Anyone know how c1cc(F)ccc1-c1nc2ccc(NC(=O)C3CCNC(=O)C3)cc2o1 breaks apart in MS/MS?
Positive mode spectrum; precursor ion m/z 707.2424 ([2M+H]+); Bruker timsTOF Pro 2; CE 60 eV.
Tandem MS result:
98.061 7
126.056 38
229.078 100
337.098 11
354.125 28
CCS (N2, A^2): 257.3
